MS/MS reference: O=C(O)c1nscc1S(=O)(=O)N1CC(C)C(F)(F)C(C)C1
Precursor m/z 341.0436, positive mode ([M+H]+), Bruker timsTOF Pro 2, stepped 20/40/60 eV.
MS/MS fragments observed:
| m/z | rel. int. | ion |
|---|---|---|
| 93.0716 | 27 |  |
| 104.9470 | 109 |  |
| 108.0816 | 55 |  |
| 113.0182 | 30 |  |
| 113.0768 | 34 | C7H10F+ |
| 128.0885 | 46 | C7H11FN+ |
| 132.0632 | 43 | C6H8F2N+ |
| 146.0793 | 61 | C7H10F2N+ |
| 147.0864 | 289 |  |
| 148.0940 | 421 | C7H12F2N+ |
| 149.9683 | 28 | C3H4NO2S2+ |
| 175.9480 | 400 |  |
| 191.9428 | 73 | C4H2NO4S2+ |
| 193.9377 | 40 |  |
| 202.9587 | 183 |  |
| 220.9689 | 89 | C5H5N2O4S2+ |
| 297.0538 | 418 | C10H15F2N2O2S2+ |
| 303.0267 | 36 | C11H12FN2O3S2+ |
| 323.0330 | 999 | C11H13F2N2O3S2+ |
| 341.0439 | 172 | C11H15F2N2O4S2+ |
CCS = 163.6
